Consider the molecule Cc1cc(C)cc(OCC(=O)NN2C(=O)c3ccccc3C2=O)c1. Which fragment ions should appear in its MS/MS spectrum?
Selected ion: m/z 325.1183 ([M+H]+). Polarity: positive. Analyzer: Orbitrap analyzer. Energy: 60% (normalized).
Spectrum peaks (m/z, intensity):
30-100% | 130.0283 [C8H4NO+] 207.0386 105.0694 [C8H9+]
5-30% | 123.0799 [C8H11O+] 91.0537 [C7H7+] 79.0537 [C6H7+] 133.0758 [C8H9N2+] 148.0388 [C8H6NO2+] 107.0852 [C8H11+] 135.0800 [C9H11O+] 131.0852 180.0273 103.0538 [C8H7+] 175.0499 [C9H7N2O2+]
